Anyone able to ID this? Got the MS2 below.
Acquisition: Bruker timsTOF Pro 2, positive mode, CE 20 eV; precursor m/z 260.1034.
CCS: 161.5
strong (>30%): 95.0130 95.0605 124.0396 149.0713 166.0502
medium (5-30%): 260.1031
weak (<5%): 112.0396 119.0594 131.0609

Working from [M+H]+: M = 260.1034 - 1.0073 = 259.0961 Da.
Candidate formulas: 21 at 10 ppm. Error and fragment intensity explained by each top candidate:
C13H13N3O3 +1.7 ppm, 100%
C10H14FN3O4 -2.7 ppm, 99%
C7H14N7O2P +5.7 ppm, 69%
C13H13N3O3 was retained as the molecular formula: +1.7 ppm, RDBE 9, best fragment agreement.
How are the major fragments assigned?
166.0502 C8H8NO3+, loss of C5H6N2
149.0713 C8H9N2O+, loss of C5H5NO2
124.0396 C6H6NO2+, loss of C7H8N2O
112.0396 C5H6NO2+, loss of C8H8N2O
95.0605 C5H7N2+, loss of C8H7NO3
95.0130 C5H3O2+, loss of C8H11N3O
Structural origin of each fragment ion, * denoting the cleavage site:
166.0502 *C(=O)CCNC(=O)c1ccoc1
149.0713 *CCC(=O)Nc1cccnc1
124.0396 *CNC(=O)c1ccoc1
112.0396 *NC(=O)c1ccoc1
We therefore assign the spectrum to O=C(CCNC(=O)c1ccoc1)Nc1cccnc1, a compound of formula C13H13N3O3.
